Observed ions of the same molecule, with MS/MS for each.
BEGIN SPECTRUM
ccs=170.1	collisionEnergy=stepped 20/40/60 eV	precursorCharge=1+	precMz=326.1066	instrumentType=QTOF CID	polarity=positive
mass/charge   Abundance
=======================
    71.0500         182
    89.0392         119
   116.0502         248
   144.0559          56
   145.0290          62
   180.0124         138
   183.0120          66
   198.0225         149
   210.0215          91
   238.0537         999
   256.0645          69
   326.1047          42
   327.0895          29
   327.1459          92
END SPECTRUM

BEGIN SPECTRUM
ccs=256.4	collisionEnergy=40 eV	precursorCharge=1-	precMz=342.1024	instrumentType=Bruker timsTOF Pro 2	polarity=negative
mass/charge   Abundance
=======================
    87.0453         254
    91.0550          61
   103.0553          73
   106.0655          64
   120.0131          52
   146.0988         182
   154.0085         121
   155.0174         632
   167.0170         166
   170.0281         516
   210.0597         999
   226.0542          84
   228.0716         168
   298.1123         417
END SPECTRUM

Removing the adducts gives 343.1099 from 326.1066 as [M+H-H2O]+, 343.1097 from 342.1024 as [M-H]-.
Question: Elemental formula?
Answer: C15H21NO6S
Question: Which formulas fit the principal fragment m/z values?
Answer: from the [M+H-H2O]+ precursor, 238.0537 C11H12NO3S+, 198.0225 C8H8NO3S+, 180.0124 C8H6NO2S+, 89.0392 C7H5+, 71.0500 C4H7O+
Question: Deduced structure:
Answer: Cc1cccc(S(=O)(=O)NC(C)COC2CCOC2)c1C(=O)O
